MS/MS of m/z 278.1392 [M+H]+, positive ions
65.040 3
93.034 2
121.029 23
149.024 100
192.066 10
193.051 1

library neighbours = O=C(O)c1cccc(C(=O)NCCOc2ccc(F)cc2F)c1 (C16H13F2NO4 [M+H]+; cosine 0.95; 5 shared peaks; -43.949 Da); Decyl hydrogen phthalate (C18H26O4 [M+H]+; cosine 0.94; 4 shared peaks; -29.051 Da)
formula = C15H19NO4
precursor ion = C15H20NO4+
rdbe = 7
smiles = O=C(O)c1ccc(C(=O)NCCOC2CCCC2)cc1
instrument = Bruker timsTOF Pro 2
collision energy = 40 eV
ccs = 168.8
